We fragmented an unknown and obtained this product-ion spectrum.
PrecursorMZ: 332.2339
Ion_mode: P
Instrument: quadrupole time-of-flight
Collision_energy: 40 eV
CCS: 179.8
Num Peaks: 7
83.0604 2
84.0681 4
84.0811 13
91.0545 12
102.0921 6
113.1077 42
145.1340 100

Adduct [M+H]+ -> M = 332.2339 - 1.0073 = 331.2266 Da
formula_candidates=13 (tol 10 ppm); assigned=C19H29N3O2; error=+2.0 ppm; rdbe=7
Can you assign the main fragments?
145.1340 C7H17N2O+, loss of C12H13NO
113.1077 C6H13N2+, loss of C13H17NO2
102.0921 C5H12NO+, loss of C14H18N2O
91.0545 C7H7+, loss of C12H23N3O2; benzyl/tropylium
84.0811 C5H10N+, loss of C14H20N2O2
84.0681 C4H8N2+, loss of C15H22NO2
Annotated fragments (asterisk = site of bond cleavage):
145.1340 *N1CCN(CCOC)CC1
113.1077 *CCN1CCN(*)CC1
91.0545 *Cc1ccccc1
84.0811 *CC(N*)C1CC1
Solution: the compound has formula C19H29N3O2 and SMILES COCCN1CCN(C(=O)NC(Cc2ccccc2)C2CC2)CC1.
WARNING: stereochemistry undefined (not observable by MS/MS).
